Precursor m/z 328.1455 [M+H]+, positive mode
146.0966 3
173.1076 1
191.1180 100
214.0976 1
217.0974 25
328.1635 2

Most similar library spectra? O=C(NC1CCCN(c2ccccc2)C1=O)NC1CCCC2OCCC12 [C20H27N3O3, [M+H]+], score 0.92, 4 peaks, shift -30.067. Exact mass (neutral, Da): 327.1383. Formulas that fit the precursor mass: C18H18FN3O2 (-0.2 ppm), C10H20ClF2N7O (-1.1 ppm), C13H21F4N3S (-3.1 ppm), C12H24Cl2FN5 (-3.2 ppm); 21 CHNOPSFCl formulas within 5 ppm. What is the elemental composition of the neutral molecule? C18H18FN3O2. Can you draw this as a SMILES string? O=C(Nc1cccc(F)c1)NC1CCCN(c2ccccc2)C1=O. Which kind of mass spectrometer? Orbitrap ID-X. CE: NCE 15.
